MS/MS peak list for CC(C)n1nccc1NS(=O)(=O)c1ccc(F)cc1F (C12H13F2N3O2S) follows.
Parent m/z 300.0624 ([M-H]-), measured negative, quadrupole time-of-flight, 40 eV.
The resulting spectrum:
intermediate (5-30%): [82.0406 [C3H4N3-],93.0146 [C6H2F-],108.0568 [C5H6N3-],123.0796,146.0281,149.0279,163.9969,176.9824 [C6H3F2O2S-],250.0099 [C10H5FN3O2S-]]
dominant (30-100%): [113.0214 [C6H3F2-],133.0335,173.0390 [C6H9N2O2S-],191.9922,237.0013 [C9H4FN3O2S-],238.0089 [C9H5FN3O2S-],280.0561 [C12H11FN3O2S-]]
CCS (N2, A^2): 161.2
